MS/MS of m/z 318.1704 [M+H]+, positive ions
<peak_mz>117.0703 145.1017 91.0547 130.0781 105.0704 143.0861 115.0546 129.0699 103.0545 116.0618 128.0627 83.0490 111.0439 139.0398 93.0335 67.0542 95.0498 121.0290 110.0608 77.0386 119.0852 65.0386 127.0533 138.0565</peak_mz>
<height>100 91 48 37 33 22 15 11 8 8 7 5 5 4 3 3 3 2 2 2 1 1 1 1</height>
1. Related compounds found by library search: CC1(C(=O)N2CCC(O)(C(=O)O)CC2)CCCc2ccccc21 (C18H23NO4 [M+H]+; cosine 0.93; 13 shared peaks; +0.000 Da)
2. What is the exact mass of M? 317.1627
3. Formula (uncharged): C18H23NO4
4. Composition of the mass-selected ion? C18H24NO4+
5. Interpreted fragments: 145.1017 C11H13+; 143.0861 C11H11+; 130.0781 C10H10+; 129.0699 C10H9+; 117.0703 C9H9+; 115.0546 C9H7+; 105.0704 C8H9+; 91.0547 C7H7+
6. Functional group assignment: amide; alcohol; benzene ring
7. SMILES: C1(O)C(O)C=C(C(=O)NC2CC(C)(c3ccccc3)C2)CC1O
8. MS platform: Bruker timsTOF Pro 2
9. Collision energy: 40 eV
10. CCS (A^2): 187.9
